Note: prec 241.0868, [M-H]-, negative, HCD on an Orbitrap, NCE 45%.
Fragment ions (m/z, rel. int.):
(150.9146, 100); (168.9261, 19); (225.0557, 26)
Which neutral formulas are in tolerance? C13H16F2S (0.0 ppm), C15H14O3 (-0.9 ppm), C6H16FN4O3P (-1.4 ppm); 12 CHNOPSFCl formulas within 5 ppm. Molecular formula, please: C15H14O3. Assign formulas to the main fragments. 225.0557 C14H9O3-. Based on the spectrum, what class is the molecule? Phenylpropanoids and polyketides > Stilbenes. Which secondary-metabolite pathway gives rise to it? Shikimates and Phenylpropanoids; Stilbenoids. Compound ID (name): Pinostilbene. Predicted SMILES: COc1cc(O)cc(C=Cc2ccc(O)cc2)c1.
